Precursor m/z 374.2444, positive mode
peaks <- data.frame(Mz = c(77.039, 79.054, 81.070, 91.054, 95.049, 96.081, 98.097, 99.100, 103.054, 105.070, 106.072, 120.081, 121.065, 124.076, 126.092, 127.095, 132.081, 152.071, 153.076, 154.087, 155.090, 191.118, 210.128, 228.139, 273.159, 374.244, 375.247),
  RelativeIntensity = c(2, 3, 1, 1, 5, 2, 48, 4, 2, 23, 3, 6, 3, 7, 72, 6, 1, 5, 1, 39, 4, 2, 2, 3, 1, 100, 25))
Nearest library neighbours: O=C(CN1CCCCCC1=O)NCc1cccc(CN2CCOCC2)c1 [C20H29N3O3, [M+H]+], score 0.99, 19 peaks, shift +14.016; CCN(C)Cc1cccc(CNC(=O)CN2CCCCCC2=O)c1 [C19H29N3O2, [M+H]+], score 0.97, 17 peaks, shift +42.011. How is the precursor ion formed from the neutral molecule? [M+H]+. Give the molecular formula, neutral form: C21H31N3O3. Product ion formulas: 154.087 C8H12NO2+, 152.071 C8H10NO2+, 126.092 C7H12NO+, 124.076 C7H10NO+, 120.081 C8H10N+, 105.070 C8H9+, 98.097 C6H12N+, 95.049 C6H7O+. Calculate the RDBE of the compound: 8. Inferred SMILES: CC1CN(Cc2cccc(CNC(=O)CN3CCCCCC3=O)c2)CCO1. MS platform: Bruker timsTOF Pro 2. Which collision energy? stepped 20/40/60 eV. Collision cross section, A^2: 185.4.
